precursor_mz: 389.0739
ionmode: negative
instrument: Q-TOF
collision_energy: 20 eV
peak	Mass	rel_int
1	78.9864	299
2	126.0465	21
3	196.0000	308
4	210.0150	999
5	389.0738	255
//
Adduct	[M-H]-
Neutral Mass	390.0809
Formula	C14H16F2N4O5S
Fragments	210.0150 C5H6F2N3O2S-; 78.9864 CH3O2S-
Groups	amide, sulfone, methoxy, benzene ring
Smiles	COc1ccc(NC(=O)Cn2nc(C(F)F)c(S(C)(=O)=O)n2)cc1OC
Name	2-[4-(difluoromethyl)-5-methanesulfonyl-2H-1,2,3-triazol-2-yl]-N-(3,4-dimethoxyphenyl)acetamide
